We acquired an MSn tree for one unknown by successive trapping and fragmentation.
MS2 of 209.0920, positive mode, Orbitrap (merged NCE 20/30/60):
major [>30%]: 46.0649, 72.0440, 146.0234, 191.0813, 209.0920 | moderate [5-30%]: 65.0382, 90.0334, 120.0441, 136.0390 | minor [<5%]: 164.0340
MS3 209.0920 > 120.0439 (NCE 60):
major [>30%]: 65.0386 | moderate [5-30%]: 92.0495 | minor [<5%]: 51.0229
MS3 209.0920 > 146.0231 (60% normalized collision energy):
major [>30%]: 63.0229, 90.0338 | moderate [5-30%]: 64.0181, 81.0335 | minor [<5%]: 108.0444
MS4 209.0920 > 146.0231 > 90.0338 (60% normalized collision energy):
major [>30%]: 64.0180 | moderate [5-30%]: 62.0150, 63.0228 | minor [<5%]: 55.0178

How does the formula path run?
C10H13N2O3+ -(C3H7NO2)-> C7H6NO+
C10H13N2O3+ -(C2H9NO)-> C8H4NO2+ -(C2O2)-> C6H4N+
Ion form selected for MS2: [M+H]+
What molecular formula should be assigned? C10H12N2O3
SMILES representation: CN(C)C(=O)Nc1cccc(C(=O)O)c1
